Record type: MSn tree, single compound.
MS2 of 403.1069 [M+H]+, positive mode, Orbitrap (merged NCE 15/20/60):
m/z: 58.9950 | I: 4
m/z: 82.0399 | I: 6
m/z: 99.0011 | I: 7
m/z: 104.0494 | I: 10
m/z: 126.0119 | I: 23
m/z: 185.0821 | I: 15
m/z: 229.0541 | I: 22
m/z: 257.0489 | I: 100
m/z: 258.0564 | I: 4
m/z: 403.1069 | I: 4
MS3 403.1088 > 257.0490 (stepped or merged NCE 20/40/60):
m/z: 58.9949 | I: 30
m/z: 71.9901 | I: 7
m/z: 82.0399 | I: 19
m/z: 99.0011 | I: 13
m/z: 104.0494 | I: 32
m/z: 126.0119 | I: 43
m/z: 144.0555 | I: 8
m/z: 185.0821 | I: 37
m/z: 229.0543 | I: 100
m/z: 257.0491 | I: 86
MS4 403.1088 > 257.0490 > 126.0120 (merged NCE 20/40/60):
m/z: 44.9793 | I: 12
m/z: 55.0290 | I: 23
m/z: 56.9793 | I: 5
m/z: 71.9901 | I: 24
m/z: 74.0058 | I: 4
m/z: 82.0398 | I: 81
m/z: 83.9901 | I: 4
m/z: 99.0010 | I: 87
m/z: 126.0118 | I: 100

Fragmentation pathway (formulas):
C19H15N8OS+ -(C7H6N4)-> C12H9N4OS+
formula: C19H14N8OS
smiles: O=c1cc(CSc2nnnn2-c2ccccc2)nc2nc(-c3ccccc3)[nH]n12
name: 2-phenyl-5-{[(1-phenyl-1H-tetrazol-5-yl)sulfanyl]methyl}[1,2,4]triazolo[1,5-a]pyrimidin-7(4H)-one
